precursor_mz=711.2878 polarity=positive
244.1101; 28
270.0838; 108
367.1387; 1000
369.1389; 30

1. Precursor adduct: [2M+Na]+
2. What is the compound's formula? C17H20N4O4
3. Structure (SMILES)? O=C(NCC(=O)NCc1cccc(NC(C)=O)c1)NCc1ccco1
4. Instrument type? Bruker timsTOF Pro 2
5. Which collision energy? 20/40/60 eV combined
6. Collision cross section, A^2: 250.5
